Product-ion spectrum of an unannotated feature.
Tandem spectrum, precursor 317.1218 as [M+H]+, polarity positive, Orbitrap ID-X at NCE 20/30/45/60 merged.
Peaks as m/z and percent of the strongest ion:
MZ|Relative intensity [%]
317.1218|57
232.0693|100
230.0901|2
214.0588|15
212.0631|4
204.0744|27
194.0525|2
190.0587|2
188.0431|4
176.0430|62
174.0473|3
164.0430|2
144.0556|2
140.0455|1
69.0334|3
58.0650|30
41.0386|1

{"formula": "C13H15F3N4O2", "smiles": "O=C(NC1CC1)C1CN(c2nccc(C(F)(F)F)n2)CCO1"}
